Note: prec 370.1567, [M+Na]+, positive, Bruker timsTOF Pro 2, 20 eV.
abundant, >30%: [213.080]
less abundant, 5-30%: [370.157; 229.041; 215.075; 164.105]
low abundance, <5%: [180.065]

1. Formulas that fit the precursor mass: C18H25N3O2S (+2.1 ppm), C11H28ClFN5O2P (+6.2 ppm), C15H26F5NS (-9.0 ppm); 51 CHNOPSFCl formulas within 10 ppm
2. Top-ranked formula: C18H25N3O2S
3. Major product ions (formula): 229.041 C10H10N2NaOS+, 213.080 C8H16NNaO2S+, 164.105 C8H15NNaO+
4. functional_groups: amide, benzene ring, pyrazole
5. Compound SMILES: CCC(C)(C)NC(=O)C(C)S(=O)Cc1ccc(-n2cccn2)cc1
